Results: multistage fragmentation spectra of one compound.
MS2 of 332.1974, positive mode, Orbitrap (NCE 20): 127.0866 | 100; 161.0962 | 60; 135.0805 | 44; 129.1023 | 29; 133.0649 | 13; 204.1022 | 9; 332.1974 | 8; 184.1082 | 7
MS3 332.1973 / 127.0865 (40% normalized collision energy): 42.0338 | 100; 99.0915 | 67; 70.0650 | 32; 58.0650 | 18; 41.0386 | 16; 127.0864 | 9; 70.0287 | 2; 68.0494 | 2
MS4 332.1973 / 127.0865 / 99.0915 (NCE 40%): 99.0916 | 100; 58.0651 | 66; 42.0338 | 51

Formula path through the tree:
C18H26N3O3+, minus C12H15NO2 gives C6H11N2O+, minus CO gives C5H11N2+
The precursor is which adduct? [M+H]+
From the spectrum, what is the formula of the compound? C18H25N3O3
State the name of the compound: N-[(1R,2S)-2-(4-ethoxyphenyl)cyclopropyl]-3,4-dimethyl-5-oxopiperazine-1-carboxamide
Resolved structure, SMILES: C1(NC(=O)N2CC(=O)N(C)C(C)C2)CC1c1ccc(OCC)cc1
